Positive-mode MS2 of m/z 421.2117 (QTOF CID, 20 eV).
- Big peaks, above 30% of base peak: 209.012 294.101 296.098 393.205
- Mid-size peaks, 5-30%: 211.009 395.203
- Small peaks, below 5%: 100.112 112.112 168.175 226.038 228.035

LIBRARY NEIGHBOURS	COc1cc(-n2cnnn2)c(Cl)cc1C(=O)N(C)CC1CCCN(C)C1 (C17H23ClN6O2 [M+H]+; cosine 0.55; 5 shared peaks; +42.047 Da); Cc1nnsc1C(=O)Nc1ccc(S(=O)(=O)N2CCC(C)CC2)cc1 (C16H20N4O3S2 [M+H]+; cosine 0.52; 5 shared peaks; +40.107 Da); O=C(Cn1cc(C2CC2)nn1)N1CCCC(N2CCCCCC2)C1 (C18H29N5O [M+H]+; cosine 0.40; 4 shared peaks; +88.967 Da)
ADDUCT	[M+H]+
NEUTRAL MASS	420.2041
FORMULA	C20H29ClN6O2
SMILES	COc1cc(-n2cnnn2)c(Cl)cc1C(=O)NCC(C(C)C)N1CCC(C)CC1
